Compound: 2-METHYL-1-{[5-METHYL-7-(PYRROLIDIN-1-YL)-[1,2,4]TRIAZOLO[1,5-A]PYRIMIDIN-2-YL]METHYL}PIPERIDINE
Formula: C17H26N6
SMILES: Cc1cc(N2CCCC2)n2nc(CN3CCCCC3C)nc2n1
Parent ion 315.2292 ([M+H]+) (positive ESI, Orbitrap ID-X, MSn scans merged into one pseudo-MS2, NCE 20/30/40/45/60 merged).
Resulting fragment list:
41.0386[4] [C3H5+]  42.0338[5] [C2H4N+]  44.0494[23] [C2H6N+]  55.0541[37] [C4H7+]  83.0853[4] [C6H11+]  84.0805[2] [C5H10N+]  112.1118[100] [C7H14N+]  315.2290[59] [C17H27N6+]
